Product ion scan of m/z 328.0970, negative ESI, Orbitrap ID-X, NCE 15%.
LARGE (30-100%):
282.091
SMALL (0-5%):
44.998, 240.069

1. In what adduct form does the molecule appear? [M+HCOO]-
2. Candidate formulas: C11H19ClFNO4 (+0.5 ppm), C12H17N3O3S (-0.9 ppm), C10H19FNO5P (+1.1 ppm), C10H11F2N7O (-1.8 ppm), C9H18FN3O4S (-5.0 ppm); 14 CHNOPSFCl formulas within 5 ppm
3. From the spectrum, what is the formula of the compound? C12H17N3O3S
4. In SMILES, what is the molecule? CC(C)c1ccc(C(=O)N=C(N)N)cc1S(C)(=O)=O
5. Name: N-carbamimidoyl-3-methylsulfonyl-4-propan-2-ylbenzamide
